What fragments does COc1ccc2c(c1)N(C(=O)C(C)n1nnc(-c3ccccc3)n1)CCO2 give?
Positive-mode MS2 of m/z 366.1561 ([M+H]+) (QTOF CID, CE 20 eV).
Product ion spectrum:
# Faint (below 5%)
162.0920 [C10H12NO+]	190.0866 [C11H12NO2+]	280.0979
# Moderate (5-30%)
145.0766	310.1552	164.0709 [C9H10NO2+]	192.1027 [C11H14NO2+]	338.1503	267.1133	366.1561 [C19H20N5O3+]	104.0497 [C7H6N+]
# Intense (above 30% of base peak)
220.0974 [C12H14NO3+]
Collision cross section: 189.1
